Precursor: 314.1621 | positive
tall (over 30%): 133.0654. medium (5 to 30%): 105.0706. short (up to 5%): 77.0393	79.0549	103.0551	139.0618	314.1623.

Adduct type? [M+H]+
So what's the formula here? C16H19N5O2
Which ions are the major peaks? 133.0654 C9H9O+, 105.0706 C8H9+
Seeing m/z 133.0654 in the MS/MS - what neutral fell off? C7H11N5O
Which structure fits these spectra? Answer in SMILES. CCc1ccc(C(=O)N(C)Cc2nnc3n2CCNC3=O)cc1
MS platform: Bruker timsTOF Pro 2
Which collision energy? 40 eV
Collision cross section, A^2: 180.3
